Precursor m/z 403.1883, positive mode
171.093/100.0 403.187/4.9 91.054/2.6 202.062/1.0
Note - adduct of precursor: [M+H]+
Elemental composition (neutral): C22H22N6O2
Which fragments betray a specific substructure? 91.054 = benzyl/tropylium
Connectivity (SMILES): CN(Cc1cnn(Cc2ccccc2)c1)C(=O)CCc1nc(-c2ccccn2)no1
Which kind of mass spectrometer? Bruker timsTOF Pro 2
Collision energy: 20 eV
Collision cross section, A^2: 183.2
